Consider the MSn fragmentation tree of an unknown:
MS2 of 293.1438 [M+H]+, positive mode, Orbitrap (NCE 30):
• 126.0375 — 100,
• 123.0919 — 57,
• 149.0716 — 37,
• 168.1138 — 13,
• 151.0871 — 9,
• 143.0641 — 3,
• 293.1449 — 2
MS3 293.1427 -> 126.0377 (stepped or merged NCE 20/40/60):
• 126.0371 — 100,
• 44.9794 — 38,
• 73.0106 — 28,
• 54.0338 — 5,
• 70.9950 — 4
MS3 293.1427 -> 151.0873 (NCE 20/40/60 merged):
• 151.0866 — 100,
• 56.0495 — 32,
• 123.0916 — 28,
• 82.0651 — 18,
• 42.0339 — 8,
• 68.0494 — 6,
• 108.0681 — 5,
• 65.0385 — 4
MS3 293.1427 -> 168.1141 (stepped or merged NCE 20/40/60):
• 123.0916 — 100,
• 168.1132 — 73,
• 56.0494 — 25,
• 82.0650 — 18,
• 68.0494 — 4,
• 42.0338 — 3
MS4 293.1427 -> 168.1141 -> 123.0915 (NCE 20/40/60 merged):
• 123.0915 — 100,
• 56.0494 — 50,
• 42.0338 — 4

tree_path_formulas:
C14H21N4OS+ -(C8H13N3O)-> C6H8NS+
C14H21N4OS+ -(C6H10N2S)-> C8H11N2O+
C14H21N4OS+ -(C6H7NS)-> C8H14N3O+ -(CH3NO)-> C7H11N2+
Question: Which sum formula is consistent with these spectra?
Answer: C14H20N4OS
Question: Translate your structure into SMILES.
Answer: Cc1csc(C(C)NC(=O)Cc2c(C)nn(C)c2C)n1
